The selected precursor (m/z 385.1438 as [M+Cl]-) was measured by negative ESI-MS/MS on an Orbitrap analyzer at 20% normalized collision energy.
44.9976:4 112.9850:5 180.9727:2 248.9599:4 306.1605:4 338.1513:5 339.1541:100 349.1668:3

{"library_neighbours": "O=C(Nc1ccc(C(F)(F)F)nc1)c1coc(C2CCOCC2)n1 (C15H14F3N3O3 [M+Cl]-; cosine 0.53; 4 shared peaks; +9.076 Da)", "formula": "C20H22N4O2", "rdbe": "12", "groups": "amide; urea; benzene ring; indole", "smiles": "CC(NC(=O)C(Cc1c[nH]c2ccccc12)NC(N)=O)c1ccccc1"}
